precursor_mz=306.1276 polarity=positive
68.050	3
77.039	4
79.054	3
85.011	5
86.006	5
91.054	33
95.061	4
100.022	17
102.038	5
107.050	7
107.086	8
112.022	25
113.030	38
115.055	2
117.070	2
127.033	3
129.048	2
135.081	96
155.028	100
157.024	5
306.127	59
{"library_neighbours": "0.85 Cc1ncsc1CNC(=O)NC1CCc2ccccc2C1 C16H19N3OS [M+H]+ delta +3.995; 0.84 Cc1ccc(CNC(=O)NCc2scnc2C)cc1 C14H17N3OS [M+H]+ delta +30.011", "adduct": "[M+H]+", "formula": "C15H19N3O2S", "fragments": "155.028 C6H7N2OS+, 135.081 C9H11O+, 113.030 C5H7NS+", "diagnostic_ions": "91.054 = benzyl/tropylium, 77.039 = phenyl", "smiles": "c1(C)ncsc1CNC(=O)NCc1ccccc1OCC", "instrument": "Bruker timsTOF Pro 2", "collision_energy": "stepped 20/40/60 eV", "ccs": "174.0"}
